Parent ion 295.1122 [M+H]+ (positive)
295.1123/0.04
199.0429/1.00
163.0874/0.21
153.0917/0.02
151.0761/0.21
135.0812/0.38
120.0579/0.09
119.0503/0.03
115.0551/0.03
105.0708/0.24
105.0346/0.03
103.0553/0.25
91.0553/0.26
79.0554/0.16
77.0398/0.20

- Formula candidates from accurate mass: C14H15F5O (+2.1 ppm), C14H18N2O3S (+3.8 ppm), C12H15FN6S (-4.7 ppm); 39 CHNOPSFCl formulas within 10 ppm
- Empirical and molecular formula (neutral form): C14H18N2O3S
- Inferred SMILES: CCc1cc(S(=O)(=O)n2nc(C)cc2C)ccc1OC
- MS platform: Bruker timsTOF Pro 2
- Which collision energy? stepped 20/40/60 eV
- Collision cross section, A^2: 166.2
